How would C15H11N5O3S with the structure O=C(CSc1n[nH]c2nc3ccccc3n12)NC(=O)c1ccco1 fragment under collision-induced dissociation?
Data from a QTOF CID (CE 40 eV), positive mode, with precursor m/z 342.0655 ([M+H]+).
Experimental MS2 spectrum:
**over 30%** 94.029 [C5H4NO+]; 161.017
**5 to 30%** 132.057; 134.006; 152.035 [C7H6NO3+]; 159.067 [C8H7N4+]; 175.020; 189.023 [C8H5N4S+]; 191.039 [C8H7N4S+]; 203.037 [C9H7N4S+]; 231.035 [C10H7N4OS+]
**up to 5%** 144.057; 163.011; 163.016; 174.011 [C8H4N3S+]
Collision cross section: 176.4
